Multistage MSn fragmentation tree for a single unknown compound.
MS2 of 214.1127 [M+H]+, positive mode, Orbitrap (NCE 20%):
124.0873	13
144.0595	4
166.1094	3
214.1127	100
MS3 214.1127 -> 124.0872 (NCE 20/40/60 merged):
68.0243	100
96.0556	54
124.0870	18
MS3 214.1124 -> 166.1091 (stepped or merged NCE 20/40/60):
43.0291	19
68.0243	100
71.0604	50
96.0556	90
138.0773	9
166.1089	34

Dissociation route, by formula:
C8H16N5S+ -(CH4S)-> C7H12N5+
{"formula": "C8H15N5S", "class": "Organoheterocyclic compounds > Triazines > 1,3,5-triazines", "name": "Simetryn", "smiles": "CCNc1nc(NCC)nc(SC)n1"}
